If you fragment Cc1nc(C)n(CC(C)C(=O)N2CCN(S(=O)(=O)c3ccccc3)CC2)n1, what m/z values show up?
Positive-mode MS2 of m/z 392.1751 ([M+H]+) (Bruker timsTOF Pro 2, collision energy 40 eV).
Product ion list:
**tall (>30%)** 295.111,141.001,253.064,166.098
**medium (5-30%)** 77.039,69.034,297.109,127.051
**short (<5%)** 227.085,111.056,112.064,125.006
CCS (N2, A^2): 181.2
